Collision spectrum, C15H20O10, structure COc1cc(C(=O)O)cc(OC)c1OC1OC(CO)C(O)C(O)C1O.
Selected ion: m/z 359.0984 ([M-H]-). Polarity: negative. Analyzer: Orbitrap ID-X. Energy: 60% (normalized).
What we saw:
strong (>30%): 138.031 [C7H6O3-] 123.008 [C6H3O3-] 182.021 [C8H6O5-]
medium (5-30%): 166.998 153.055 [C8H9O3-] 197.045 [C9H9O5-]
weak (<5%): 95.013 [C5H3O2-] 137.024 [C7H5O3-]
